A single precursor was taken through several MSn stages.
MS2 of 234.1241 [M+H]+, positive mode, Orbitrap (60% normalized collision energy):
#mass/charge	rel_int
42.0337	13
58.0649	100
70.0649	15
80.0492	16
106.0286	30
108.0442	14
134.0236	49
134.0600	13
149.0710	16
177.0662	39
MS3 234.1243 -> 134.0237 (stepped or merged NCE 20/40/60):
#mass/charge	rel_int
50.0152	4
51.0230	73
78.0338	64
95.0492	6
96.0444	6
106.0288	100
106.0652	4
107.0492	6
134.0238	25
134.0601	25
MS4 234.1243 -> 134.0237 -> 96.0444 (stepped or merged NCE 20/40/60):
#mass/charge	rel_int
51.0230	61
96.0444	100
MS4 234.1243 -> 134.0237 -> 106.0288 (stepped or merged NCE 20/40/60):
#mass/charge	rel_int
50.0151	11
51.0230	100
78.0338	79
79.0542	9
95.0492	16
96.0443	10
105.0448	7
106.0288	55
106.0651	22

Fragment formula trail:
C12H16N3O2+ -(C5H12N2)-> C7H4NO2+ -(CO)-> C6H4NO+
formula: C12H15N3O2
name: Pardoprunox
smiles: CN1CCN(c2cccc3[nH]c(=O)oc23)CC1
